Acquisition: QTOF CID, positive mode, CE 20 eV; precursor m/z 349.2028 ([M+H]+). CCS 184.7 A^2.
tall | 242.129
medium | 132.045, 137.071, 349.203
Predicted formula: C21H24N4O. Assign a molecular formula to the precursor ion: C21H25N4O+. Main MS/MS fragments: 242.129 C14H16N3O+, 137.071 C7H9N2O+, 132.045 C8H6NO+. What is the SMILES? Cc1nn(C)c(C)c1C(=O)Nc1ccccc1CN(C)c1ccccc1. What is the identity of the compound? 1,3,5-trimethyl-N-(2-{[methyl(phenyl)amino]methyl}phenyl)-1H-pyrazole-4-carboxamide.
